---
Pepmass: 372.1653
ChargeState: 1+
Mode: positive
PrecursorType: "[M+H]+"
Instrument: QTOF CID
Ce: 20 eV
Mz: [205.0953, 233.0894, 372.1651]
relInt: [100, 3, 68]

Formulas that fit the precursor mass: C16H20F3N5O2 (+3.0 ppm), C21H25NO3S (+6.8 ppm), C16H32Cl2NO2P (+8.8 ppm); 69 CHNOPSFCl formulas within 10 ppm. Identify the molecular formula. C16H20F3N5O2. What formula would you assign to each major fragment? 205.0953 C9H12F3N2+. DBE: 8. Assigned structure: O=C(NCc1nc(C2CC2)no1)C(C)c1c(C)nn(CC(F)(F)F)c1C.
